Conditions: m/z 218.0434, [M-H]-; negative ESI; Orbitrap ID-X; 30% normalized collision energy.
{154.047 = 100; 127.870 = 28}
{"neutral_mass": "219.0507", "formula": "C9H8F3NO2", "fragments": "154.047 C8H6F2N-", "smiles": "NC(C(=O)O)c1ccc(C(F)(F)F)cc1"}
